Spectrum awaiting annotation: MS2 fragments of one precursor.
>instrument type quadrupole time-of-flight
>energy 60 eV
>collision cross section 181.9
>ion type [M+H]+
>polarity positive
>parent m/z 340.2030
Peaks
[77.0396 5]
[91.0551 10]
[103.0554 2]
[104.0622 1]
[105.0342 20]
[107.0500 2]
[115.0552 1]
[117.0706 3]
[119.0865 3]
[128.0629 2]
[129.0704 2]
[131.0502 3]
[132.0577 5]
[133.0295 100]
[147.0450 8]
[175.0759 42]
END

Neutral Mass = 339.1947
Precursor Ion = C20H26N3O2+
Fragments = 175.0759 C11H11O2+; 133.0295 C8H5O2+; 105.0342 C7H5O+
Diagnostic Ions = 105.0342 = benzoyl, 77.0396 = phenyl
Formula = C20H25N3O2
Rdbe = 10
Groups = amide; benzene ring; piperidine; imidazole
Smiles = c1cc(C(=O)N2CCC(Cc3ncc[nH]3)CC2)c2c(c1)C(C)(C)CO2
